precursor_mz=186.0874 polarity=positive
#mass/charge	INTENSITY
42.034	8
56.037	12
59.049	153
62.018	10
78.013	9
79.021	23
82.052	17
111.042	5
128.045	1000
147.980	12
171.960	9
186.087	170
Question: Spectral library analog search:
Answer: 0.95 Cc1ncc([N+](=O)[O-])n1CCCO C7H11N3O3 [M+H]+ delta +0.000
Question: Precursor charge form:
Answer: [M+H]+
Question: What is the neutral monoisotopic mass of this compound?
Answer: 185.0800
Question: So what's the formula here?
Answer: C7H11N3O3
Question: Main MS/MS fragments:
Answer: 128.045 C4H6N3O2+, 59.049 C3H7O+
Question: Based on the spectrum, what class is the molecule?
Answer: Imidazoles
Question: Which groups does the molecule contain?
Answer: alcohol, nitro, imidazole
Question: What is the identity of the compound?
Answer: Secnidazole
Question: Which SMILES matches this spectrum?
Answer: Cc1ncc([N+](=O)[O-])n1CC(C)O
Question: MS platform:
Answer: Orbitrap ID-X
Question: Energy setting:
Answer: NCE 20
